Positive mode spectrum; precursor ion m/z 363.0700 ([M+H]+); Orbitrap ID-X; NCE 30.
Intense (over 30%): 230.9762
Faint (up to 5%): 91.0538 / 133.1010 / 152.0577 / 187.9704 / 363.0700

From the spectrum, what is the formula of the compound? C17H19BrN2O2. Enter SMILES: CCC(C)(NC(=O)c1cc(=O)n(C)cc1Br)c1ccccc1.
